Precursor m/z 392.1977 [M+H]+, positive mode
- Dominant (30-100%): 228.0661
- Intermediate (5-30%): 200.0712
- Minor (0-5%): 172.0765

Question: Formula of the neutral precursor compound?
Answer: C23H25N3O3
Question: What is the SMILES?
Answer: Cc1ccc(C(=O)NCC(c2ccccc2)N(C)C)cc1NC(=O)c1ccco1
Question: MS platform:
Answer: Bruker timsTOF Pro 2
Question: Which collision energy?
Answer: 40 eV
Question: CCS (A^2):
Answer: 204.8
